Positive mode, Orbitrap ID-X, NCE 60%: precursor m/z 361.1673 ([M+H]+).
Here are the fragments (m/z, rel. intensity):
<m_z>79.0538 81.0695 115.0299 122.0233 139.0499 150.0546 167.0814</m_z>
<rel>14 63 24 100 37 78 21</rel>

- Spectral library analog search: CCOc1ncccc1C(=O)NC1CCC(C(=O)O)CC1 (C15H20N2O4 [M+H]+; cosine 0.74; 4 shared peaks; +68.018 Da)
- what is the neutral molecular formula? C18H21FN4O3
- Label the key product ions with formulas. 150.0546 C8H8NO2+; 122.0233 C6H4NO2+; 81.0695 C6H9+
- Enter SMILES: CCOc1ccc(C(=O)NC2CCC(Oc3ncc(F)cn3)CC2)cn1
